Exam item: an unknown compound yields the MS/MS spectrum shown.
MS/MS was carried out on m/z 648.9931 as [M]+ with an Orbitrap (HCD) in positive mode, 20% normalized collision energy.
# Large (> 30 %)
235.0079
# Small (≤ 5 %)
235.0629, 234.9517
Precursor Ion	C31H23Cl6N2O+
Fragments	235.0079 C13H9Cl2+
Formula	C31H23Cl6N2O+
Smiles	O(Cc1ccc(Cl)cc1Cl)C(C[n+]1ccn(C(c2ccc(Cl)cc2)c2ccc(Cl)cc2)c1)c1ccc(Cl)cc1Cl
Name	Calmidazolium
